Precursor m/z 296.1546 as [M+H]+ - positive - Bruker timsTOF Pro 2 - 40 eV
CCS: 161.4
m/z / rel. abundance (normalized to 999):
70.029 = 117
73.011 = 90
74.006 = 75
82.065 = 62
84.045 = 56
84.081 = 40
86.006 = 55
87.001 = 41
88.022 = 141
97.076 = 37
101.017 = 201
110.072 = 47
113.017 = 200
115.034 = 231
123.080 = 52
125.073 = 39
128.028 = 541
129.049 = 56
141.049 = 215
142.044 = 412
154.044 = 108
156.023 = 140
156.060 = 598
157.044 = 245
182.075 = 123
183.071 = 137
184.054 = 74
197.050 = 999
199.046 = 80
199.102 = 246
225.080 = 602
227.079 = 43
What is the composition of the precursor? C13H22N5OS+
Composition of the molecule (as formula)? C13H21N5OS
Which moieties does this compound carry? aniline nitrogen, urea
Canonical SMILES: Cc1nsc(N2CCCN(C(=O)NC3CC3C)CC2)n1
Library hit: 4-(3-methyl-1,2,4-thiadiazol-5-yl)-N-(2-methylcyclopropyl)-1,4-diazepane-1-carboxamide
